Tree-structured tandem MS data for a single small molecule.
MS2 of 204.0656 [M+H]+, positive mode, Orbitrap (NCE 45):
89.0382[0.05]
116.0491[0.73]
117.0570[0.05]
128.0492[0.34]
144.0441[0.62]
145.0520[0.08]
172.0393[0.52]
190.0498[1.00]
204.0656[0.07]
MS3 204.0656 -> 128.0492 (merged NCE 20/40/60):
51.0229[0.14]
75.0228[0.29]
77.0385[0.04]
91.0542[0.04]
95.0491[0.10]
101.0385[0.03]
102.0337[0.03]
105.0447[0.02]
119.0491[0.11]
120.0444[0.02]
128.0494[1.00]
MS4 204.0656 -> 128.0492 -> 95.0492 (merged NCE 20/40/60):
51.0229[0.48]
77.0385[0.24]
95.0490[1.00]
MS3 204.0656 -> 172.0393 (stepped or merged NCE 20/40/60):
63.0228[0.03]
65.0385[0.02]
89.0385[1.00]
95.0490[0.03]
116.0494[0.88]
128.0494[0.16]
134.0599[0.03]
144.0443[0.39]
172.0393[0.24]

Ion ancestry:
C11H10NO3+ -(C2H4O3)-> C9H6N+
C11H10NO3+ -(CH4O)-> C10H6NO2+
{"formula": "C11H9NO3", "smiles": "COc1c(C(=O)O)cnc2ccccc12"}
